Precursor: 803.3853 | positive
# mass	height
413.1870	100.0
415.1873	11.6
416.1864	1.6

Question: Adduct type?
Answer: [2M+Na]+
Question: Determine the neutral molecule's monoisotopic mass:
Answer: 390.1977
Question: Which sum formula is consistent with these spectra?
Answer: C21H30N2O3S
Question: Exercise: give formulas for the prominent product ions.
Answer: 413.1870 C21H30N2NaO3S+
Question: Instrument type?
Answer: Bruker timsTOF Pro 2
Question: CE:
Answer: stepped 20/40/60 eV
Question: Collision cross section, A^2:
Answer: 279.9
